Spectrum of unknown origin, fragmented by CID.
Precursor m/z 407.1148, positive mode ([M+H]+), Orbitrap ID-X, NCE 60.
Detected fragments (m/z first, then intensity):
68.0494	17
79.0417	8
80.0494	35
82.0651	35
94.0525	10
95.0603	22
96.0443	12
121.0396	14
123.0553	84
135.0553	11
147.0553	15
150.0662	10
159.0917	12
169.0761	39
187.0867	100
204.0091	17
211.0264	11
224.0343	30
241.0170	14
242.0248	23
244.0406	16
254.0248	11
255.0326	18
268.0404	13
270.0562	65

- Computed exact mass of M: 406.1075
- Precursor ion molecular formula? C19H18F3N4OS+
- Fragment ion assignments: 270.0562 C13H11F3NS+, 242.0248 C11H7F3NS+, 224.0343 C11H8F2NS+, 187.0867 C11H11N2O+, 169.0761 C11H9N2+, 123.0553 C6H7N2O+, 82.0651 C5H8N+, 80.0494 C5H6N+
- Give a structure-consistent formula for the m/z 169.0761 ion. C11H9N2+
- Seeing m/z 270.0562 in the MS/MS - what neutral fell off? C6H7N3O
- Elemental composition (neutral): C19H17F3N4OS
- Number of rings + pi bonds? 12
- Which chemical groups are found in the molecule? amide; aniline nitrogen; benzene ring; pyridine; piperidine; thiazole; trifluoromethyl
- Enter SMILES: NC(=O)c1cnccc1N1CCC(c2nc3cc(C(F)(F)F)ccc3s2)CC1
